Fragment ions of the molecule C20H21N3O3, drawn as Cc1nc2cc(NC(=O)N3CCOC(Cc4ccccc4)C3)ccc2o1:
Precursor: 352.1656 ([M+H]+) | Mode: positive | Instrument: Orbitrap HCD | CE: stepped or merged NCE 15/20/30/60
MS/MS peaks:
#Product m/z;Height (%);Ion
56.0492;7;C3H6N+
74.0598;9;C3H8NO+
91.0539;58;C7H7+
106.0285;8;C6H4NO+
115.0540;3;C9H7+
117.0697;10;C9H9+
134.0234;19;
147.0551;5;C8H7N2O+
175.0503;92;C9H7N2O2+
178.1226;100;C11H16NO+
204.1020;2;C12H14NO2+
352.1655;54;C20H22N3O3+
